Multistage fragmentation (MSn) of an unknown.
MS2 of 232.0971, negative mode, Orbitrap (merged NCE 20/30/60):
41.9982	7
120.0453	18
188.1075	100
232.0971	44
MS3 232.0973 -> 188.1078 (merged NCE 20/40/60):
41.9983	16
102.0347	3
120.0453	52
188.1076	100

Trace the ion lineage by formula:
C13H14NO3- -(CO2)-> C12H14NO-
By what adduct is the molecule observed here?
[M-H]-
Which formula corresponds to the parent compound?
C13H15NO3
Annotated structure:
O=C(O)C1CCCN(C(=O)c2ccccc2)C1
